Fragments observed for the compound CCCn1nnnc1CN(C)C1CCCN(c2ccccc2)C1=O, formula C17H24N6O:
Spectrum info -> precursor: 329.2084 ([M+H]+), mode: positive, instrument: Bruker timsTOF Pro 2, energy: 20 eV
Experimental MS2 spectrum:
| m/z | 相対強度 (%) |
| --- | --- |
| 146.0967 | 5 |
| 189.1392 | 9 |
| 217.1343 | 100 |
| 329.2094 | 6 |
CCS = 181.4
